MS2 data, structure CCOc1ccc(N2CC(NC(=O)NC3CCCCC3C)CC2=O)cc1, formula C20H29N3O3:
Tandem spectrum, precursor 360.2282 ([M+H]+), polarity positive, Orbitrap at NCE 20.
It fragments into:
157.1335 12 C8H17N2O+
204.1019 100 C12H14NO2+
221.1285 19 C12H17N2O2+
360.2275 26 C20H30N3O3+
